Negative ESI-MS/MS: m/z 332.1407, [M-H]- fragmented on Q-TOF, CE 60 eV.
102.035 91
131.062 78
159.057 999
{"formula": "C20H19N3O2", "fragments": "159.057 C9H7N2O-, 131.062 C8H7N2-, 102.035 C7H4N-", "smiles": "O=C(Cc1n[nH]c(=O)c2ccccc12)Nc1cccc2c1CCCC2"}
